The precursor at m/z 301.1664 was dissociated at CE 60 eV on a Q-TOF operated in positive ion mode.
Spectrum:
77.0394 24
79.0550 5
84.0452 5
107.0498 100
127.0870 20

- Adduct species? [M+H]+
- What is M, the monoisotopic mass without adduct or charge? 300.1586
- Report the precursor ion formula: C16H21N4O2+
- Label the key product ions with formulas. 127.0870 C6H11N2O+; 107.0498 C7H7O+; 77.0394 C6H5+
- State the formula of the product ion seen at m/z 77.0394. C6H5+
- Product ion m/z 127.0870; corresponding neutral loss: C10H10N2O
- Telltale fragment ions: 107.0498 = hydroxybenzyl, 77.0394 = phenyl
- Assigned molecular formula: C16H20N4O2
- What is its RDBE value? 9
- Moieties: phenol; urea; benzene ring; imidazole
- Structure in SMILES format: O=C(NCCn1ccnc1)N(Cc1ccc(O)cc1)C1CC1
